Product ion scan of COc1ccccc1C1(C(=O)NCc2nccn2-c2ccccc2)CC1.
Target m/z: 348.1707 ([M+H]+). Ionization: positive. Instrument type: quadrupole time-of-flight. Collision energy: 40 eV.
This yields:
91.055 → 1.00
103.055 → 0.03
107.050 → 0.09
115.055 → 0.05
117.070 → 0.09
119.086 → 0.21
129.070 → 0.05
130.066 → 0.07
131.050 → 0.02
132.057 → 0.11
145.077 → 0.03
147.081 → 0.73
156.068 → 0.04
157.077 → 0.52
CCS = 183.7
